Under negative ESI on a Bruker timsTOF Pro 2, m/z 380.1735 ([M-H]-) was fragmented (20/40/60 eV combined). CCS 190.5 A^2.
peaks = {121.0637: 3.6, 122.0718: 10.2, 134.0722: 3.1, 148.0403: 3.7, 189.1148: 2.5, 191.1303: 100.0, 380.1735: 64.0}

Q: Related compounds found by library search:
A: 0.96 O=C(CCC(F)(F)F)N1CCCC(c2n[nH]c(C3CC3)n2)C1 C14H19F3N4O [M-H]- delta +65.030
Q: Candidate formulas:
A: C11H25FN9O3P (+1.5 ppm), C20H23N5O3 (+1.8 ppm), C25H23N3O (-8.8 ppm); 59 CHNOPSFCl formulas within 10 ppm
Q: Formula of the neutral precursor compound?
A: C20H23N5O3
Q: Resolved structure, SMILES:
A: C(C(=O)N1CCCC(c2n[nH]c(C3CC3)n2)C1)N1C(=O)COc2ccccc21
